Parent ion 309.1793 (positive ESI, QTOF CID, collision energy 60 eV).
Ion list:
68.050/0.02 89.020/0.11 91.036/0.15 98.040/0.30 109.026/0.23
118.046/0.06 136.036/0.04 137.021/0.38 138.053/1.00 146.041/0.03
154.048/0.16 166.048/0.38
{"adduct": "[M+H]+", "candidate_formulas": "C9H21FN8O3 (-0.1 ppm), C17H25FN2S (-0.7 ppm), C15H27F2O2P (+1.1 ppm), C14H23F3N2O2 (+2.8 ppm), C7H20F4N8O (+7.8 ppm); 20 CHNOPSFCl formulas within 10 ppm", "formula": "C14H23F3N2O2", "precursor_ion": "C14H24F3N2O2+", "name": "(3S,4S)-4-(trifluoromethyl)-1-(3,4,4-trimethylpentanoyl)pyrrolidine-3-carboxamide", "smiles": "C1C(C(F)(F)F)C(C(N)=O)CN1C(=O)CC(C)C(C)(C)C"}
